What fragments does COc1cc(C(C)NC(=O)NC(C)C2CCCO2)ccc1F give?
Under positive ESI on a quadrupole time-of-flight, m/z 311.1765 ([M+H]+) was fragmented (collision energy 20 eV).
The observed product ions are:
99.081, 0.351
116.108, 1.000
153.072, 0.059
159.114, 0.025
311.178, 0.047
